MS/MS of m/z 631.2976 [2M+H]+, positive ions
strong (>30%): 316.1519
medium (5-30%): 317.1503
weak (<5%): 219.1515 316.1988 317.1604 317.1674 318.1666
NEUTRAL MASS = 315.1446
FORMULA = C16H20F3NO2
FRAGMENTS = 316.1519 C16H21F3NO2+
RDBE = 6
INSTRUMENT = Bruker timsTOF Pro 2
COLLISION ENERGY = 20 eV
CCS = 247.1
